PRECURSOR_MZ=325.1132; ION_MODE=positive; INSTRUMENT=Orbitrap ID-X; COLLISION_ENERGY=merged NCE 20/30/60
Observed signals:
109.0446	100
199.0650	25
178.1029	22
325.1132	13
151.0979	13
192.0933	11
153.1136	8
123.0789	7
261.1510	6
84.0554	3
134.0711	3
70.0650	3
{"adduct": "[M+H]+", "candidate_formulas": "C14H17FN4O2S (+0.9 ppm), C9H20F4N4S2 (-1.9 ppm), C13H19ClF2N2O3 (+2.2 ppm); 30 CHNOPSFCl formulas within 5 ppm", "formula": "C14H17FN4O2S", "diagnostic_ions": "109.0446 = fluorobenzyl; 70.0650 = pyrrolinium (proline/pyrrolidine immonium)", "name": "3-{1-[(3-FLUOROPHENYL)METHANESULFONYL]PYRROLIDIN-2-YL}-5-METHYL-4H-1,2,4-TRIAZOLE", "smiles": "Cc1nc(C2CCCN2S(=O)(=O)Cc2cccc(F)c2)n[nH]1"}
